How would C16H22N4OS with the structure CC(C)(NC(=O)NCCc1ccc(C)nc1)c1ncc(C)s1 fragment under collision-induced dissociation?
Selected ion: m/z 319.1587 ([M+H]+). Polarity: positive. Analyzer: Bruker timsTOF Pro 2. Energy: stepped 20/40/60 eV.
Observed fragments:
{"peak_mz": [73.0107,100.0215,107.0730,120.0812,137.1075,140.0535,142.0499,157.0798,163.0872,180.1137,183.0592],
 "h": [10,5,4,6,4,100,5,5,9,9,3],
 "assignment": ["","C4H6NS+","C7H9N+","C8H10N+","C8H13N2+","C7H10NS+","","C7H13N2S+","C9H11N2O+","C9H14N3O+","C8H11N2OS+"]}
